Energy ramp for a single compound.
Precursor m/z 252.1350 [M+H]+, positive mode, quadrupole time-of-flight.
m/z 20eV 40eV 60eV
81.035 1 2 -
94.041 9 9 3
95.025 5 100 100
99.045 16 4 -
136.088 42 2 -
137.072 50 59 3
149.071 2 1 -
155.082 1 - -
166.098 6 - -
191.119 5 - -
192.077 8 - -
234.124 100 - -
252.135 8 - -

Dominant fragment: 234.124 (C12H16N3O2+) at low energy, 95.025 (C4H3N2O+) at high energy.
- Annotate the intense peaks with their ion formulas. 234.124 C12H16N3O2+; 137.072 C7H9N2O+; 136.088 C7H10N3+; 99.045 C5H7O2+; 95.025 C4H3N2O+
- Neutral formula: C12H17N3O3
- Structure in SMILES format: CC(C)n1ccc(C(=O)NCC2(C(=O)O)CC2)n1
